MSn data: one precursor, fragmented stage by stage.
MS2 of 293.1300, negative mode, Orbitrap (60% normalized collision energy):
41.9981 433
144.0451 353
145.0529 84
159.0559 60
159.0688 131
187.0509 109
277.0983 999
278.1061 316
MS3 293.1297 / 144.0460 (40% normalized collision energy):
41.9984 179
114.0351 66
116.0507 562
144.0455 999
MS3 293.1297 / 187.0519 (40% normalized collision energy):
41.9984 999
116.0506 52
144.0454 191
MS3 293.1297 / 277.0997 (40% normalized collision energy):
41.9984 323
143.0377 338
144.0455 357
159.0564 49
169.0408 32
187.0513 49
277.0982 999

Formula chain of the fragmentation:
C18H17N2O2-, minus C9H11NO gives C9H6NO-
C18H17N2O2-, minus C8H10 gives C10H7N2O2-
C18H17N2O2-, minus CH4 gives C17H13N2O2-
Adduct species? [M-H]-. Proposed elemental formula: C18H18N2O2. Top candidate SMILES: CC1(C)C(=O)Nc2cc(C(=O)NCc3ccccc3)ccc21.
